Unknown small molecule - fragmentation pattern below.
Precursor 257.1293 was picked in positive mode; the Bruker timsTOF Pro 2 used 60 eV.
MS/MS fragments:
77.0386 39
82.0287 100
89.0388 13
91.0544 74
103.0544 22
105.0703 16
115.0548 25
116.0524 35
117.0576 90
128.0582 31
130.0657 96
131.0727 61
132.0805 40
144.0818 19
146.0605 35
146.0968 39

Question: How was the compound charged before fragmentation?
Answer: [M+H]+
Question: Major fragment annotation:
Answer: 146.0968 C10H12N+, 132.0805 C9H10N+, 131.0727 C9H9N+, 130.0657 C9H8N+, 117.0576 C8H7N+, 91.0544 C7H7+, 82.0287 C4H4NO+, 77.0386 C6H5+
Question: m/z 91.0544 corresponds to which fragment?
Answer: C7H7+
Question: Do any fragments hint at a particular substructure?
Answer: 91.0544 = benzyl/tropylium; 77.0386 = phenyl
Question: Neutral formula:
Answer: C15H16N2O2
Question: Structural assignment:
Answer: O=C(c1cc(C)no1)N1CCCc2cc(C)ccc21
